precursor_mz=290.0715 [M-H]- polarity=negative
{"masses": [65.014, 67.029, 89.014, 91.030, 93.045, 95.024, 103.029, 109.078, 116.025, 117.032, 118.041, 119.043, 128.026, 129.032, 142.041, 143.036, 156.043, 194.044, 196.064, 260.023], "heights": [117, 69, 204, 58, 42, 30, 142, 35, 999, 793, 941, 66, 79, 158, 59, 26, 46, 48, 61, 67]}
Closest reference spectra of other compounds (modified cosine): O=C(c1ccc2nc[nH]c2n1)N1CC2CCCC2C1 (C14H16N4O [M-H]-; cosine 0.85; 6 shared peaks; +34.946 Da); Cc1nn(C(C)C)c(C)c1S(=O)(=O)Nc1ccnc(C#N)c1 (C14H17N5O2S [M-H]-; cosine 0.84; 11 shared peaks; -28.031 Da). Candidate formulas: C12H13N5O2S (-0.8 ppm), C10H18N3O3PS (-6.4 ppm), C9H15Cl2N7 (+7.5 ppm), C10H12F3N5S (+7.6 ppm), C11H15ClF5N (-8.7 ppm); 42 CHNOPSFCl formulas within 10 ppm. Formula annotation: C12H13N5O2S. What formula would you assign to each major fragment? 260.023 C10H6N5O2S-; 118.041 C6H4N3-; 116.025 C6H2N3-; 103.029 C6H3N2-; 91.030 C5H3N2-; 89.014 C5HN2-; 67.029 C3H3N2-; 65.014 C3HN2-. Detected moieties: nitrile; sulfonamide; pyridine; pyrazole. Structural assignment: CC(C)n1cc(S(=O)(=O)Nc2ccnc(C#N)c2)cn1. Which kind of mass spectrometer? Bruker timsTOF Pro 2. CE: 60 eV. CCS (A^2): 175.3.
